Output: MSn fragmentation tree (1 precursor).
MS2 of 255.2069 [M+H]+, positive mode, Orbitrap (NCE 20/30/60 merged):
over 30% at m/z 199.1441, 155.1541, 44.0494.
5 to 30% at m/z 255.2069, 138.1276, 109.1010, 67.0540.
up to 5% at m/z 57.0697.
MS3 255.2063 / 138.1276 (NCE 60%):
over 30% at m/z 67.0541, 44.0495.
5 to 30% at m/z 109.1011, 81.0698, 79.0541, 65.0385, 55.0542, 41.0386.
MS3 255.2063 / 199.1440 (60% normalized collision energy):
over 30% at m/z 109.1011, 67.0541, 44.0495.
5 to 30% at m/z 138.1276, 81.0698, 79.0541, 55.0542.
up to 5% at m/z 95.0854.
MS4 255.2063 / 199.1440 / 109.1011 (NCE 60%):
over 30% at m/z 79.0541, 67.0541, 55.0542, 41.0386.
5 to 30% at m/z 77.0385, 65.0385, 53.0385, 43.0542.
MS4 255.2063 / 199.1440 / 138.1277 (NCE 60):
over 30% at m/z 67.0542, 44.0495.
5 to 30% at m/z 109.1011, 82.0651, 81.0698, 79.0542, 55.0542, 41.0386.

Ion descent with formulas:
C14H27N2O2+, minus C5H11NO2 gives C9H16N+
C14H27N2O2+, minus C4H8 gives C10H19N2O2+, minus C2H6N2O2 gives C8H13+
C14H27N2O2+, minus C4H8 gives C10H19N2O2+, minus CH3NO2 gives C9H16N+
1. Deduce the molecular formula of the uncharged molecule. C14H26N2O2
2. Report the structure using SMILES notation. CC(C)(C)OC(=O)NC1CCCC12CCNCC2
